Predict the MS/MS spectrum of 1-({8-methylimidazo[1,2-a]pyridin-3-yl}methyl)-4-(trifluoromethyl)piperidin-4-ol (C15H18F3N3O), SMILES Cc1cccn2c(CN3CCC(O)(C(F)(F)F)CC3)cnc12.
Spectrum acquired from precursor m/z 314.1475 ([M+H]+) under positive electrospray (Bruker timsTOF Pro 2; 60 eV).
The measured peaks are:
[
92.0498 (195)
103.0359 (43)
115.0356 (33)
118.0531 (30)
132.0630 (190)
133.0765 (1000)
145.0768 (40)
146.0836 (26)
152.0688 (79)
164.0692 (35)
182.0792 (289)
]
CCS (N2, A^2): 169.4
